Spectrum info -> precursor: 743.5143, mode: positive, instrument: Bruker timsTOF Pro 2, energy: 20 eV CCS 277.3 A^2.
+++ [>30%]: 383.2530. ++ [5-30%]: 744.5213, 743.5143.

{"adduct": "[2M+Na]+", "formula": "C19H32N6O"}
